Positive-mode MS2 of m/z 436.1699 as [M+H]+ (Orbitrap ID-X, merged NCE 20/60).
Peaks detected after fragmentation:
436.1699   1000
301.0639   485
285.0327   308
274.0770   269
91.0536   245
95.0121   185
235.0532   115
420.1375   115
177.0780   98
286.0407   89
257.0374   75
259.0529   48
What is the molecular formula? C24H25N3O3S
Identify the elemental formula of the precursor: C24H26N3O3S+
MS2 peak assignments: 301.0639 C15H13N2O3S+; 285.0327 C14H9N2O3S+; 274.0770 C14H14N2O2S+
Structure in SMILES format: CCN(Cc1ccccc1)C(=O)Cc1csc2nc(-c3ccc(OC)c(OC)c3)cn12
